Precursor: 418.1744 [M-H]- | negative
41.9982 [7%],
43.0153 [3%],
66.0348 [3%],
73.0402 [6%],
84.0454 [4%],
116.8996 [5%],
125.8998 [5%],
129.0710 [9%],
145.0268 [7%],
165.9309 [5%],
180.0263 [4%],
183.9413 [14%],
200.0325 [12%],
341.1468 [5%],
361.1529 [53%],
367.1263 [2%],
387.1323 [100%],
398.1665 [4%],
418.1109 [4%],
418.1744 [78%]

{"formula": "C22H24F3N3O2", "fragments": "387.1323 C21H18F3N2O2-, 361.1529 C20H20F3N2O-, 200.0325 C9H5F3NO-", "neutral_losses": "CH5N (methylamine) to 387.1323", "smiles": "CNC(=O)N1CCCC(c2cccc(C(=O)NCc3ccc(C(F)(F)F)cc3)c2)C1", "name": "N-METHYL-3-[3-({[4-(TRIFLUOROMETHYL)PHENYL]METHYL}CARBAMOYL)PHENYL]PIPERIDINE-1-CARBOXAMIDE", "instrument": "Orbitrap ID-X, MSn scans merged into one pseudo-MS2", "collision_energy": "NCE 20/30/40/60 merged"}
